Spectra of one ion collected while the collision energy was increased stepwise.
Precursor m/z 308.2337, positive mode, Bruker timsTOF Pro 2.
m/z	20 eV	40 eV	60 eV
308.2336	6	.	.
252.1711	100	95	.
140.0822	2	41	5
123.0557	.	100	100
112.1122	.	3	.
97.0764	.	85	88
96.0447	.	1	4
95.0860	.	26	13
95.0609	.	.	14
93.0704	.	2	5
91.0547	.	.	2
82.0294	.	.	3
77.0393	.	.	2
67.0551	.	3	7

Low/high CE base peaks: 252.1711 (C13H22N3O2+) / 123.0557 (C6H7N2O+).
ADDUCT: [M+H]+
FORMULA: C17H29N3O2
SMILES: c1(C)nn(C(C)(C)C)c(C)c1C(=O)NC1CCC(CO)CC1
